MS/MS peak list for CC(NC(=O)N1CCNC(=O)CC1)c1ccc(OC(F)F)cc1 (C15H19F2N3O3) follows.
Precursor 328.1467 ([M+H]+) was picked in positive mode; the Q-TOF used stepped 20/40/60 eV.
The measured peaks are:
77.039=6 (C6H5+)
86.060=8 (C4H8NO+)
99.056=15 (C4H7N2O+)
103.055=12 (C8H7+)
121.065=52 (C8H9O+)
141.066=7
158.093=23 (C6H12N3O2+)
171.062=100 (C9H9F2O+)
Ion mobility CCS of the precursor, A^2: 171.6
